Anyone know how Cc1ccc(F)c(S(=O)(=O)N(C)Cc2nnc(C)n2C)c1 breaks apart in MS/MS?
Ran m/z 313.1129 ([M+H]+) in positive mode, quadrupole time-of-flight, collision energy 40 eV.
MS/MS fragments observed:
98.0720; 19%
109.0457; 58%
110.0720; 100%
111.0794; 82%
125.0830; 43%
137.0518; 19%
139.0985; 14%
173.0075; 67%
Collision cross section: 168.0
